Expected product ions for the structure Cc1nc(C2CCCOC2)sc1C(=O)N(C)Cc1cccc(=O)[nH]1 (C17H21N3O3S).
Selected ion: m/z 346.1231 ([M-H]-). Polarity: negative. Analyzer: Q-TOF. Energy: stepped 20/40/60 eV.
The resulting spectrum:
70.9967	5%
94.0304	11% [C5H4NO-]
108.0458	12% [C6H6NO-]
163.0516	6% [C8H7N2O2-]
182.0640	4% [C9H12NOS-]
201.0673	7%
202.0746	9%
220.0308	4%
235.0552	52% [C11H11N2O2S-]
316.1124	4% [C16H18N3O2S-]
331.1002	9% [C16H17N3O3S-]
346.1239	100% [C17H20N3O3S-]
